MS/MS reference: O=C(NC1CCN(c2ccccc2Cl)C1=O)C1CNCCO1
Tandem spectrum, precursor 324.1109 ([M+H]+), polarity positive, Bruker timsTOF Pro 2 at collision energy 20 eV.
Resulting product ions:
- 5-30%: 86.061 [C4H8NO+] 140.027 [C7H7ClN+] 223.065 [C11H12ClN2O+] 296.116 [C14H19ClN3O2+]
- above 30% of base peak: 211.064 [C10H12ClN2O+] 324.111 [C15H19ClN3O3+]
Collision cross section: 171.4
